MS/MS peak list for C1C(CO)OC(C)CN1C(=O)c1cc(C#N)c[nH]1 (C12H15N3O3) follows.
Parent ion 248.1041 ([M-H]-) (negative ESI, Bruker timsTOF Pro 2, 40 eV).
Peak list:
90.0232, 15 [C5H2N2-]
91.0308, 100 [C5H3N2-]
131.0606, 2 [C8H7N2-]
135.0205, 7
CCS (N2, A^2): 155.7
